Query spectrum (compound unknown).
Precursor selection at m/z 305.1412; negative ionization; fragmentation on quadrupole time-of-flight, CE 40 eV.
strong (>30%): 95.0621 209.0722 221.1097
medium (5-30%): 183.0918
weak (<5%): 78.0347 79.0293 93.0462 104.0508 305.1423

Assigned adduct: [M-H-H2O]-. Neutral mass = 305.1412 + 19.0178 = 324.1590 Da.
How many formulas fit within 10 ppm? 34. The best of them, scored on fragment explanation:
C18H20N4O2 +1.3 ppm, 100%
C10H24N6O4S +3.3 ppm, 100%
C11H17FN10O +6.0 ppm, 100%
Parsimony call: C18H20N4O2 (+1.3 ppm, RDBE 11) beats C10H24N6O4S, which covers the fragments equally but needs more heteroatom kinds.
Annotated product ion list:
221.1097 C15H13N2-, loss of C3H4N2O
209.0722 C13H9N2O-, loss of C5H8N2
183.0918 C12H11N2-, loss of C6H6N2O
95.0621 C5H7N2-, loss of C13H10N2O
78.0347 C5H4N-, loss of C13H13N3O
Fragments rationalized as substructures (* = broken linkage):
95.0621 *CC(*)c1ncc[nH]1
We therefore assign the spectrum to COc1ccc2[nH]cc(CC(=O)N3CCCC3c3ncc[nH]3)c2c1, a compound of formula C18H20N4O2.
Isomeric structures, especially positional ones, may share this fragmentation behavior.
